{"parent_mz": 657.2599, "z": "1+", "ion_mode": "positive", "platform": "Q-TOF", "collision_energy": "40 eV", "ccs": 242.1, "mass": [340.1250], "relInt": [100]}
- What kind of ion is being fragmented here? [2M+Na]+
- MolecularFormula: C14H18F3N3O2
- double_bond_equivalents: 6
